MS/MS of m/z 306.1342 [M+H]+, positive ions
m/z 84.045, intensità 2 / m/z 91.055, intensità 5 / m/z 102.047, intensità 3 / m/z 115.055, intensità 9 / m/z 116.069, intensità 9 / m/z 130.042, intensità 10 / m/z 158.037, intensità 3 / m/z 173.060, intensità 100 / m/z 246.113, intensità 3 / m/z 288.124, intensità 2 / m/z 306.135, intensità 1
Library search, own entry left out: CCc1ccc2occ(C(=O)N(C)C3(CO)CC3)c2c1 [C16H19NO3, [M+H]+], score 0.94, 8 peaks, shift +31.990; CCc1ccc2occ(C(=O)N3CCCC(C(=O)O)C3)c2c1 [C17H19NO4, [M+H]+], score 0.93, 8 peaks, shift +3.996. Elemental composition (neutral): C16H19NO5. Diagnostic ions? 91.055 = benzyl/tropylium. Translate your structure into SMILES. CCc1ccc2occ(C(=O)NC(C)(CO)C(=O)OC)c2c1. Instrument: Bruker timsTOF Pro 2. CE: 20/40/60 eV combined. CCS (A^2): 169.0.
